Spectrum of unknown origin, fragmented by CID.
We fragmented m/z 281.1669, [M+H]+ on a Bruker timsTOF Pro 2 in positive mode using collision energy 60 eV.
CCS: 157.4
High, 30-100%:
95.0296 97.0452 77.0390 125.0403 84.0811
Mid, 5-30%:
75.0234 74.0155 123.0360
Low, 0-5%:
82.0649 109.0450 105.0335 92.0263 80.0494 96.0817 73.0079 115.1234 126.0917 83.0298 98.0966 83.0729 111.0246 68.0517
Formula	C15H21FN2O2
Smiles	CNCC1CCN(C(=O)CCOc2ccccc2F)C1
